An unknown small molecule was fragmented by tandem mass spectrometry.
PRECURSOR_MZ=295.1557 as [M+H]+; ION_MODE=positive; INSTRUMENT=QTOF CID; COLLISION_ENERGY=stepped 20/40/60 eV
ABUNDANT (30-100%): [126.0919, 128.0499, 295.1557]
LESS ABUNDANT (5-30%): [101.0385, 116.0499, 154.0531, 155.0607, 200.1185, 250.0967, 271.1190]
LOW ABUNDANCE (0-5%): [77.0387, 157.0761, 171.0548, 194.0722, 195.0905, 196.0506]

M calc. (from [M+H]+): 295.1557 - 1.0073 = 294.1484 Da
Even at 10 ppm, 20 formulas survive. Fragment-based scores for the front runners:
C17H18N4O +1.2 ppm, 96%
C14H19FN4O2 -2.7 ppm, 74%
C9H22N6O3S +3.4 ppm, 66%
C15H23N2O2P -4.4 ppm, 74%
Formula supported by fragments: C17H18N4O, +1.2 ppm, RDBE 11.
Here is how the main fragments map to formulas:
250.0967 C15H12N3O+, loss of dimethylamine or ethylamine (C2H7N)
196.0506 C11H6N3O+, loss of C6H13N
194.0722 C12H8N3+, loss of C5H11NO
128.0499 C9H6N+, loss of C8H13N3O
77.0387 C6H5+, loss of C11H14N4O; phenyl
Substructure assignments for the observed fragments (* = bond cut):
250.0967 *CC1(c2nc(-c3cccc4ncccc34)no2)CC1
196.0506 *c1nc(-c2cccc3ncccc23)no1
128.0499 *c1cccc2ncccc12
Everything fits CN(C)CC1(c2nc(-c3cccc4ncccc34)no2)CC1, a C17H18N4O molecule.
